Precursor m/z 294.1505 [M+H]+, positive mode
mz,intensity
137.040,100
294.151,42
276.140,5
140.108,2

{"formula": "C16H20FNO3", "fragments": "276.140 C16H19FNO2+; 137.040 C8H6FO+", "neutral_losses": "H2O (water) to 276.140", "groups": "carboxylic acid; amide; benzene ring; aryl fluoride", "smiles": "C1(CC(=O)O)CCCN(C(=O)c2ccc(C)cc2F)CC1", "instrument": "Bruker timsTOF Pro 2", "collision_energy": "20 eV", "ccs": "166.3"}
